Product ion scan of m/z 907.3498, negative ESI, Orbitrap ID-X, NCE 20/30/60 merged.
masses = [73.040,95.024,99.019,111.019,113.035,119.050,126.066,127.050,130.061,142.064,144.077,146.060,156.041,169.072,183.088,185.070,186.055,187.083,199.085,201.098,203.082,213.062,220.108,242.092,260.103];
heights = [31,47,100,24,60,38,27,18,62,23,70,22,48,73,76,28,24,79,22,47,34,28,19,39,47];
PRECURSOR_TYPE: [M+Cl]-
What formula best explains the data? C42H52N10O11
Peak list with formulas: 144.077 C5H10N3O2-; 99.019 C3H3N2O2-; 73.040 C2H5N2O-
Name: Leucokinin VIII
Which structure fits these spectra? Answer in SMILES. CC(NC(=O)CN)C(=O)NC(CO)C(=O)NC(Cc1ccccc1)C(=O)NC(Cc1ccc(O)cc1)C(=O)NC(CO)C(=O)NC(Cc1c[nH]c2ccccc12)C(=O)NCC(N)=O
